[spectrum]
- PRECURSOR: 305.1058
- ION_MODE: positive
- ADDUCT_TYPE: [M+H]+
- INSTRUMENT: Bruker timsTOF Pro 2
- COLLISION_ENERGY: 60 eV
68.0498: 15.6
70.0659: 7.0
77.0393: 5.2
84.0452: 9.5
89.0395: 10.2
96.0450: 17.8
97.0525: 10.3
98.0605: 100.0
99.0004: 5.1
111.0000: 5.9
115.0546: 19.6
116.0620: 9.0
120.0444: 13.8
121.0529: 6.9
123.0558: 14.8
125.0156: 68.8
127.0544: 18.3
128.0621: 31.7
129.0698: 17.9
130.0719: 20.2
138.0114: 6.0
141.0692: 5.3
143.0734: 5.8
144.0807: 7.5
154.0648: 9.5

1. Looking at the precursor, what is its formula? C16H18ClN2O2+
2. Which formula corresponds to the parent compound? C16H17ClN2O2
3. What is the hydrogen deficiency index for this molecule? 9
4. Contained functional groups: amide; benzene ring; aryl chloride
5. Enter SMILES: Cc1nc(C)c(C(=O)NC2(Cc3cccc(Cl)c3)CC2)o1
